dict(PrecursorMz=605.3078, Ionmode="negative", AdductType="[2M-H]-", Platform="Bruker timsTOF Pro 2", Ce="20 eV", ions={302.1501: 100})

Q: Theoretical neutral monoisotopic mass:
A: 303.1583
Q: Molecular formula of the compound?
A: C16H21N3O3
Q: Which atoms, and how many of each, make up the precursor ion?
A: C32H41N6O6-
Q: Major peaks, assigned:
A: 302.1501 C16H20N3O3-
